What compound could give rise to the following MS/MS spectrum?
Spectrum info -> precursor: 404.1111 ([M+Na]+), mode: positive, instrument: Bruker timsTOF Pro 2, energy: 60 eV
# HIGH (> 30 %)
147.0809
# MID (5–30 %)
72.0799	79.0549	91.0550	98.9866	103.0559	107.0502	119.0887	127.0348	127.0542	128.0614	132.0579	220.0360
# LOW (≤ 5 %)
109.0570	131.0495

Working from [M+Na]+: M = 404.1111 - 22.9892 = 381.1219 Da.
formula_candidates=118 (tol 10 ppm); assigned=C19H21F2NO3S; error=+2.3 ppm; rdbe=9
Peak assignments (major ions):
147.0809 C10H11O+, loss of C9H10F2NNaO2S
131.0495 C9H7O+, loss of C10H14F2NNaO2S
127.0542 C10H7+, loss of C9H14F2NNaO3S
127.0348 C7H5F2+, loss of C12H16NNaO3S
98.9866 C2H4NaOS+, loss of C17H17F2NO2
Verdict: CCN(Cc1c(F)cccc1F)S(=O)(=O)CCc1ccc2c(c1)CCO2 (formula C19H21F2NO3S).
